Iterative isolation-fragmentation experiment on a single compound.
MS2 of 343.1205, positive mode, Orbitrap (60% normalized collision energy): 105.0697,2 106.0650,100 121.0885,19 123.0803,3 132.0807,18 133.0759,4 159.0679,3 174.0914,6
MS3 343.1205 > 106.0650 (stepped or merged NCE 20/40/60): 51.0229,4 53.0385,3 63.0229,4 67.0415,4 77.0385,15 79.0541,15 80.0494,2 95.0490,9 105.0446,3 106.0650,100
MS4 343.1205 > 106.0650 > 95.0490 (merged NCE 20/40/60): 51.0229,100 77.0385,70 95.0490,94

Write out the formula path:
C19H20ClN2O2+ -(C12H12ClNO2)-> C7H8N+
Adduct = [M+H]+
Formula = C19H19ClN2O2
Smiles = c1cc(CC)ccc1NC1CC(=O)N(c2ccc(Cl)cc2C)C1=O
